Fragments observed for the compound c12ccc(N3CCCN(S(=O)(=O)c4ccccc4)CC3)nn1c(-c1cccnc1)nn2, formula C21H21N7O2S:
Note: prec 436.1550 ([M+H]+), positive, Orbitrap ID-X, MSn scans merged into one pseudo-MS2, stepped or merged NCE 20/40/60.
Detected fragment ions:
Dominant (> 30 %): m/z 436.1548 [C21H22N7O2S+]
Intermediate (5–30 %): m/z 198.0775 [C10H8N5+] 239.1042 [C12H11N6+] 227.1042 [C11H11N6+] 253.1197 [C13H13N6+] 267.1355 [C14H15N6+] 225.0887 [C11H9N6+] 212.0933 69.0573 [C4H7N+] 170.0713
Minor (≤ 5 %): m/z 68.0495 [C4H6N+] 294.1467 [C15H16N7+] 70.0651 [C4H8N+] 56.0495 [C3H6N+] 143.0603 116.0494 105.0447 121.0761 95.0491 98.0839 [C5H10N2+]
